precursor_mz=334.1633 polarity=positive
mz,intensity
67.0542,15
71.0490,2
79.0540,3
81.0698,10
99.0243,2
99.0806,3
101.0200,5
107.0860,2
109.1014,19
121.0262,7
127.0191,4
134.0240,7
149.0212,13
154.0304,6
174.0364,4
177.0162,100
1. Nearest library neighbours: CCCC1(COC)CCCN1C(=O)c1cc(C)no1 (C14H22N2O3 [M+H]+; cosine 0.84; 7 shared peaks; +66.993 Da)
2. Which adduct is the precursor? [M+H]+
3. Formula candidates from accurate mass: C16H22F3NO3 (+2.5 ppm), C14H19N7O3 (+3.3 ppm), C16H25F2NO2S (-4.2 ppm), C11H20F5N5O (-8.3 ppm); 40 CHNOPSFCl formulas within 10 ppm
4. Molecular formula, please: C16H22F3NO3
5. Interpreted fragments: 177.0162 C7H4F3O2+; 154.0304 C7H5FNO2+; 149.0212 C6H4F3O+; 134.0240 C7H4NO2+; 121.0262 C5H4F3+; 109.1014 C8H13+; 81.0698 C6H9+; 67.0542 C5H7+
6. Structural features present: amide; methoxy; furan; trifluoromethyl
7. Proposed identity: N-(2,2-diethyl-3-methoxycyclobutyl)-5-methyl-2-(trifluoromethyl)furan-3-carboxamide
8. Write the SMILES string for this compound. CCC1(CC)C(NC(=O)c2cc(C)oc2C(F)(F)F)CC1OC
9. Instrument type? Bruker timsTOF Pro 2
10. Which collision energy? 40 eV
11. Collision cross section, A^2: 173.5
